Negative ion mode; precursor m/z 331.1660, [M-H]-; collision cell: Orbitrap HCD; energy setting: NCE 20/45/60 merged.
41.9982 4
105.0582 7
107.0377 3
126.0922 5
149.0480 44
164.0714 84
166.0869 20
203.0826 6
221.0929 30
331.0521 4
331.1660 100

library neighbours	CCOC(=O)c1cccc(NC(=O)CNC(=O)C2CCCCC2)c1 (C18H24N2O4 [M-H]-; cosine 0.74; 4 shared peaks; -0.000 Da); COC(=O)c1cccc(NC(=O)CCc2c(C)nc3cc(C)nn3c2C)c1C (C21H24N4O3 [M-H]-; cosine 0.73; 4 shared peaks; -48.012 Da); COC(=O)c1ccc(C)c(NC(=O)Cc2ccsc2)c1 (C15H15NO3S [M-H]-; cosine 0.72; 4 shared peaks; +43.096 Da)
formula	C18H24N2O4
name	Methyl 4-(2-(cyclohexanecarboxamido)acetamido)-3-methylbenzoate
smiles	COC(=O)c1ccc(NC(=O)CNC(=O)C2CCCCC2)c(C)c1
